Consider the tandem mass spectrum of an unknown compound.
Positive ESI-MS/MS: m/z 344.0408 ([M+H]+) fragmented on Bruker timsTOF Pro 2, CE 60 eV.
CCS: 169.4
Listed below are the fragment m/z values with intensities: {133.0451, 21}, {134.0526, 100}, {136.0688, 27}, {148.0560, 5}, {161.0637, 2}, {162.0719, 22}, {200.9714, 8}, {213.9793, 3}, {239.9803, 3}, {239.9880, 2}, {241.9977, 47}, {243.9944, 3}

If [M+H]+ is correct, the neutral compound is 344.0408 - 1.0073 = 343.0335 Da.
Elemental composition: C13H15BrFN3O2, +1.0 ppm, RDBE 7.
Assign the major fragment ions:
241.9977 C10H10BrFN+, loss of C3H6N2O2
162.0719 C10H9FN+, loss of C3H7BrN2O2
136.0688 C9H9F+, loss of C4H7BrN3O2
134.0526 C9H7F+, loss of C4H9BrN3O2
133.0451 C9H6F+, loss of C4H10BrN3O2
Annotation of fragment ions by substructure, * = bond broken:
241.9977 *CN1CCc2c(Br)ccc(F)c2C1
162.0719 *CN1CCc2c(*)ccc(F)c2C1
Confirmed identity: [3-(5-bromo-8-fluoro-1,2,3,4-tetrahydroisoquinolin-2-yl)propanoyl]urea, C13H15BrFN3O2, NC(=O)NC(=O)CCN1CCc2c(Br)ccc(F)c2C1
